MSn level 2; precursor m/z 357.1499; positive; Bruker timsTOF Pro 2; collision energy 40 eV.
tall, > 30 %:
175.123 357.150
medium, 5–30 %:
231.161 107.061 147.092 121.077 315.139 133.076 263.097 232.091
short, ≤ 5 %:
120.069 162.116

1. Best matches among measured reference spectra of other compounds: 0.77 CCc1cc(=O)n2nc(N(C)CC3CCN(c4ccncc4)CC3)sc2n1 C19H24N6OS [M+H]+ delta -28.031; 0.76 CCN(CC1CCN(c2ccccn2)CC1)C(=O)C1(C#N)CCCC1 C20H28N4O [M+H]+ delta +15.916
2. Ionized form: [M+H]+
3. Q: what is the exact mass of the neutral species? 356.1419
4. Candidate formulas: C17H20N6OS (+1.9 ppm), C16H25ClN4OS (-3.2 ppm), C14H16N10O2 (-8.8 ppm); 77 CHNOPSFCl formulas within 10 ppm
5. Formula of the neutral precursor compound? C17H20N6OS
6. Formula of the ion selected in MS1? C17H21N6OS+
7. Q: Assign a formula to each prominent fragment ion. 315.139 C15H19N6S+, 263.097 C12H15N4OS+, 175.123 C11H15N2+, 147.092 C9H11N2+, 133.076 C8H9N2+, 121.077 C7H9N2+, 120.069 C7H8N2+, 107.061 C6H7N2+
8. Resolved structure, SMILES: CN(CC1CCN(c2ccncc2)CC1)c1nnc(-c2ccon2)s1
